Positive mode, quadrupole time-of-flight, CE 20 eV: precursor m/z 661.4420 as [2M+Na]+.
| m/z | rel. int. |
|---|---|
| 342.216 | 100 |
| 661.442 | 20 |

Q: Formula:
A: C18H29N3O2
Q: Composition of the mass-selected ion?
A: C36H58N6NaO4+
Q: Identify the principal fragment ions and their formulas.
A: 342.216 C18H29N3NaO2+
